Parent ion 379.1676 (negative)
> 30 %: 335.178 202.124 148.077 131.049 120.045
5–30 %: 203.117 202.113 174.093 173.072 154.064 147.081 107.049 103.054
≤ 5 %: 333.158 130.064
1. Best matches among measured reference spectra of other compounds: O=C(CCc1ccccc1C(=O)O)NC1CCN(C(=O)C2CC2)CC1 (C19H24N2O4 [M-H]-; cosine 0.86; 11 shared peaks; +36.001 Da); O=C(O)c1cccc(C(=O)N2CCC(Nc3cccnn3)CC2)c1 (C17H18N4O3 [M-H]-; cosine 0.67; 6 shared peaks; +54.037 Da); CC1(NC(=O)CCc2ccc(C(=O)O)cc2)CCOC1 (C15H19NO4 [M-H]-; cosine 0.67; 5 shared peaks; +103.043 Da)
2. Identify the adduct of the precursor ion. [M-H]-
3. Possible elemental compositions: C15H30ClN4O3P (+1.2 ppm), C22H24N2O4 (+3.3 ppm), C19H28ClF3O2 (+5.0 ppm), C10H24F4N8OS (+5.0 ppm), C15H29FN4O2S2 (+8.6 ppm); 85 CHNOPSFCl formulas within 10 ppm
4. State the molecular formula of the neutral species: C22H24N2O4
5. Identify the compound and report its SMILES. c1cccc(C(=O)N2CCC(NC(=O)CCc3ccc(C(=O)O)cc3)CC2)c1
6. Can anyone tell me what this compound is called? 4-{2-[(1-benzoylpiperidin-4-yl)carbamoyl]ethyl}benzoic acid
7. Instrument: Bruker timsTOF Pro 2
8. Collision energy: 40 eV
9. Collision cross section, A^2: 206.6
